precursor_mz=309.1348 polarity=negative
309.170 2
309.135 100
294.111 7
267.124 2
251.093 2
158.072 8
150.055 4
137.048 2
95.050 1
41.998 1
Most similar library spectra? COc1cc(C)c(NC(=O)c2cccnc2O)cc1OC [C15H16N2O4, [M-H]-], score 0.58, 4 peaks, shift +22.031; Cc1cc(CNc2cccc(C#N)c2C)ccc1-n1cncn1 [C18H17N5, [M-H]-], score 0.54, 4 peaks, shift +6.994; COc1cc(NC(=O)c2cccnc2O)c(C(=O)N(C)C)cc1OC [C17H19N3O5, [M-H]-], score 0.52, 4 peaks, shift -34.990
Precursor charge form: [M-H]-
Uncharged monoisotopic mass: 310.1430
Which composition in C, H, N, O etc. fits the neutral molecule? C17H18N4O2
Enter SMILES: Cc1cc(C(=O)NCc2cc(-c3ccncc3)nn2C)c(C)o1
Which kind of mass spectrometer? Orbitrap ID-X
Energy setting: NCE 20
